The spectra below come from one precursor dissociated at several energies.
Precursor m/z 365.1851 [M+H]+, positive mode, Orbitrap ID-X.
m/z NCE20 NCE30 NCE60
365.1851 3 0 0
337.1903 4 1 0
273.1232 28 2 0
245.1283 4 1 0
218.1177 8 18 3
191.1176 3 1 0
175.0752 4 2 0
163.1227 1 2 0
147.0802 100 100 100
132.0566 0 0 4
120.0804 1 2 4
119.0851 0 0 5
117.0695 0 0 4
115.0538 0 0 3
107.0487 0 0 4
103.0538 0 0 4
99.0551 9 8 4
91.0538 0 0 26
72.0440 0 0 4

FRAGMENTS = 273.1232 C15H17N2O3+, 218.1177 C13H16NO2+, 147.0802 C10H11O+, 91.0538 C7H7+
FORMULA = C22H24N2O3
SMILES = COc1ccc2c(c1)C(C(=O)N1CCNC(=O)C1c1ccccc1C)CC2
